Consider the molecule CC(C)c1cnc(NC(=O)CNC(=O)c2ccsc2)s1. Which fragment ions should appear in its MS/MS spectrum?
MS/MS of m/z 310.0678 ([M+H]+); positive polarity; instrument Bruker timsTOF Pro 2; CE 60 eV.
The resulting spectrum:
82.9965 ... 12 / 101.0177 ... 15 / 110.9911 ... 100 / 127.0333 ... 27 / 128.0411 ... 29 / 140.0408 ... 2 / 143.0647 ... 23 / 155.0641 ... 2
